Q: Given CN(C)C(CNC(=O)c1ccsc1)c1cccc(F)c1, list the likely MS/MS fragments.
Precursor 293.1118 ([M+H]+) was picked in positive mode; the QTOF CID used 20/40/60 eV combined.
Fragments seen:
82.9950=0.09 [C4H3S+] 110.9902=1.00 [C5H3OS+] 112.9865=0.05 248.0545=0.35 [C13H11FNOS+] 250.0517=0.02 293.1120=0.03 [C15H18FN2OS+]
